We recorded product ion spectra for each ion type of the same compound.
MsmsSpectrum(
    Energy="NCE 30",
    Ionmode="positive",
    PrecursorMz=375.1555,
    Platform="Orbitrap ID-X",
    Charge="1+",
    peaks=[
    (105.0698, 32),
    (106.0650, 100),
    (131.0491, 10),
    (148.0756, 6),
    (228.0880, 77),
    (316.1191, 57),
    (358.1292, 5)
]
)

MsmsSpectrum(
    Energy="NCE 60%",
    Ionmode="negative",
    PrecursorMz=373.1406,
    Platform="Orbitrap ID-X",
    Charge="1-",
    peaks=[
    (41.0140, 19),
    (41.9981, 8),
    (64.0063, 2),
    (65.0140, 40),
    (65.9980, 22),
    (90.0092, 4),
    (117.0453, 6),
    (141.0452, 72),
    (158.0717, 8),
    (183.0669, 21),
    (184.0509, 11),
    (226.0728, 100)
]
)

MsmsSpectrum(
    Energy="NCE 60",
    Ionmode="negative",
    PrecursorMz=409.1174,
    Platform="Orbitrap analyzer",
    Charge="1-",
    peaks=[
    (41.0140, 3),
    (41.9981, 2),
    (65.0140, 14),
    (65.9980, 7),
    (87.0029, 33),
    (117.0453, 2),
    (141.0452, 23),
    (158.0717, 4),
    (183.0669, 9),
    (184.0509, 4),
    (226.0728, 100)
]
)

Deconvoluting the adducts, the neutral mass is 374.1482 from 375.1555 as [M+H]+; 374.1479 from 373.1406 as [M-H]-; 374.1480 from 409.1174 as [M+Cl]-.
{"formula": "C20H18N6O2", "fragments": "from the [M+H]+ precursor, 316.1191 C18H14N5O+; 228.0880 C11H10N5O+; 131.0491 C9H7O+; 106.0650 C7H8N+; 105.0698 C8H9+", "smiles": "NC(=O)CC(Nc1nc2c(cnn2-c2ccccc2)c(=O)[nH]1)c1ccccc1"}
